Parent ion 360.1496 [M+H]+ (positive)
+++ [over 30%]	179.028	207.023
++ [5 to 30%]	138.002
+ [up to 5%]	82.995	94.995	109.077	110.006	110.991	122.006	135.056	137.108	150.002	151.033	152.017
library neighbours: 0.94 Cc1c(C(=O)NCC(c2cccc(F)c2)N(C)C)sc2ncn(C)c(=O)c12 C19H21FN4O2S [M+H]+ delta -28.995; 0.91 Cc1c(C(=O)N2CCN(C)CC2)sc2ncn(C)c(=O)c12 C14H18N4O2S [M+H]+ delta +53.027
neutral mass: 359.1416
formula: C17H21N5O2S
fragments: 179.028 C8H7N2OS+; 137.108 C8H13N2+; 109.077 C6H9N2+
groups: amide; thiophene; pyrazole; pyrimidine
smiles: Cc1cc(C)n(CCCNC(=O)c2sc3ncn(C)c(=O)c3c2C)n1
instrument: Bruker timsTOF Pro 2
collision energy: 60 eV
ccs: 188.4
